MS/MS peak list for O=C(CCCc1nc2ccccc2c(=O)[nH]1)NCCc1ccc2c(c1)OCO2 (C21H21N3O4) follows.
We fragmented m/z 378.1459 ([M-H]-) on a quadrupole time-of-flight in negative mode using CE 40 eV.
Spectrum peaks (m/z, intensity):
s >30%: [159.057 [C9H7N2O-], 171.057 [C10H7N2O-]]
m 5-30%: [213.068 [C12H9N2O2-]]
w <5%: [378.147 [C21H20N3O4-]]
Collision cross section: 189.8
